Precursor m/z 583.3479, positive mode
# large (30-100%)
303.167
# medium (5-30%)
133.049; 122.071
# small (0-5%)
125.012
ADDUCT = [2M+Na]+
FORMULA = C15H24N2O3
SMILES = COCCN(CC1CC=CCC1)C(=O)C1CCC(=O)N1
INSTRUMENT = Bruker timsTOF Pro 2
COLLISION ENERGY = 60 eV
CCS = 291.8
